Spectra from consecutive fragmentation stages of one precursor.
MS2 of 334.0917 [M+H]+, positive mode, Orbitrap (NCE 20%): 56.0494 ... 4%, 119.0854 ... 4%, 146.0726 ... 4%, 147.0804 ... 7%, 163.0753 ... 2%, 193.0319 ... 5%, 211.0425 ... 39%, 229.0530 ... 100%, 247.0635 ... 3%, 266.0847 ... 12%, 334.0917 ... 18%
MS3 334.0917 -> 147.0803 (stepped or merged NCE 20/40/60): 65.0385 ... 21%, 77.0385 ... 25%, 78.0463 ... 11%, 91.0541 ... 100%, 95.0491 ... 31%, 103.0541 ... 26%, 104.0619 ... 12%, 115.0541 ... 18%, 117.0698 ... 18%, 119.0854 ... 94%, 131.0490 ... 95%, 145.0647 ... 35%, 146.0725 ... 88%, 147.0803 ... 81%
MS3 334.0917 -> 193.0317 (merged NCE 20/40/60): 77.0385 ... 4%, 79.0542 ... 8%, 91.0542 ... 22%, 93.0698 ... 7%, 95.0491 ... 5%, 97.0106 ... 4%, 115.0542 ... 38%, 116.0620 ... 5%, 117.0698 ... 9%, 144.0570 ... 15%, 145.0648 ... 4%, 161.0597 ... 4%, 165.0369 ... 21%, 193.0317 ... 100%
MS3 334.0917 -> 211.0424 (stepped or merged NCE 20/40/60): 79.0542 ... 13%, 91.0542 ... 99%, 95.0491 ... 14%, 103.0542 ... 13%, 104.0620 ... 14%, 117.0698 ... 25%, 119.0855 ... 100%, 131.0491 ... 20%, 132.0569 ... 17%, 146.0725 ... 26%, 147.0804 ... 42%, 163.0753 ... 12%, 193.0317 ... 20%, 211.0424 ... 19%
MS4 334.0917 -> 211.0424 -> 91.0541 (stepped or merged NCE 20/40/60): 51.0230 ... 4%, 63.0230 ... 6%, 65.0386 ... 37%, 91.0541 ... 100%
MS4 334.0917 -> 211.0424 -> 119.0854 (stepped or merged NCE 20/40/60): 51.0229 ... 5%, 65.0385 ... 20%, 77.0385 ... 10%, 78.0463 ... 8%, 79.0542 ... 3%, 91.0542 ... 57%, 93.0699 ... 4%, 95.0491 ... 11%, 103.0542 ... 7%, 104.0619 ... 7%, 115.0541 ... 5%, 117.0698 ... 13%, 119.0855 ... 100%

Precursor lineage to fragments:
C14H18F2NO4S+ -(C4H7F2NO3S)-> C10H11O+
C14H18F2NO4S+ -(C4H9F2NO2)-> C10H9O2S+
C14H18F2NO4S+ -(C4H7F2NO)-> C10H11O3S+ -(C3H4O3S)-> C7H7+
C14H18F2NO4S+ -(C4H7F2NO)-> C10H11O3S+ -(CO3S)-> C9H11+
State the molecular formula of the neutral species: C14H17F2NO4S
Compound: 3-(difluoromethoxy)-1-[(2,2-dimethyl-2,3-dihydro-1-benzofuran-7-yl)sulfonyl]azetidine
What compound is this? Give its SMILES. CC1(C)Cc2cccc(S(=O)(=O)N3CC(OC(F)F)C3)c2O1
